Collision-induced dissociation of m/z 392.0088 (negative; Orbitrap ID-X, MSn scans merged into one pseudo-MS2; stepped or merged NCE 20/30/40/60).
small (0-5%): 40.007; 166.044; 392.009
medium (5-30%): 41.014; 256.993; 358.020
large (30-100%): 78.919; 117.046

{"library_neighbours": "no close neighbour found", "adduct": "[M-H]-", "formula": "C16H16BrN3O2S", "fragments": "256.993 C9H10BrN2O2-, 166.044 C7H8N3S-, 78.919 Br-, 41.014 CHN2-, 40.007 CN2-", "groups": "amide, methoxy, aniline nitrogen, benzene ring, aryl bromide", "smiles": "O=C(Cc1ccc(OC)c(Br)c1)NNC(=S)Nc1ccccc1"}
